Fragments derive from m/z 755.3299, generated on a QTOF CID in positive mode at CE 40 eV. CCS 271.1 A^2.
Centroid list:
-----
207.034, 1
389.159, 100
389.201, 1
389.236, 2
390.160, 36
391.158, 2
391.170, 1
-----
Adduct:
[2M+Na]+
Formula:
C20H22N4O3
